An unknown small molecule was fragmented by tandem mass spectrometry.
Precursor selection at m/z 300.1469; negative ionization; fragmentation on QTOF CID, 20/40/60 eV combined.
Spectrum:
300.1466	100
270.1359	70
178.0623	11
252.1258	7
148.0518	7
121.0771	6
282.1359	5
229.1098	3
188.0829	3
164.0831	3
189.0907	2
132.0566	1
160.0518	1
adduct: [M-H]-
neutral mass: 301.1539
precursor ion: C15H18N5O2-
fragments: 270.1359 C14H16N5O-; 252.1258 C14H14N5-; 178.0623 C8H8N3O2-; 148.0518 C7H6N3O-; 121.0771 C7H9N2-
neutral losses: CH2O (formaldehyde) to 270.1359
formula: C15H19N5O2
rdbe: 9
groups: amide; pyrazole
smiles: CCc1nnc(C)cc1C(=O)NC1CCOC1c1ccn[nH]1
